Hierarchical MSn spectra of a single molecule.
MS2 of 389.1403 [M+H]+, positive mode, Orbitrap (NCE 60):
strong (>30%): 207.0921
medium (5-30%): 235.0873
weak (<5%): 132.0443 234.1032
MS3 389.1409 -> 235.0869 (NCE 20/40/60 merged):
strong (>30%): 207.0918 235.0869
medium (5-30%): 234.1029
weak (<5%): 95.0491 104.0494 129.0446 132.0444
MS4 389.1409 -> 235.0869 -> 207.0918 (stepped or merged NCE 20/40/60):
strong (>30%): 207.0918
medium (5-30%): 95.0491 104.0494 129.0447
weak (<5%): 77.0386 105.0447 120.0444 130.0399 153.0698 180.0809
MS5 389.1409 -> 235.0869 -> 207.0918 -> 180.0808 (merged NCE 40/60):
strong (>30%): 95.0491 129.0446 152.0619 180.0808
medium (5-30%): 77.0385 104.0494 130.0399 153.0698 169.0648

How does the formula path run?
C22H18FN4O2+ -(C7H7FN2O)-> C15H11N2O+ -(CO)-> C14H11N2+ -(CHN)-> C13H10N+
{"formula": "C22H17FN4O2", "smiles": "O=C(Nc1ccccc1F)NC1N=C(c2ccccc2)c2ccccc2NC1=O"}
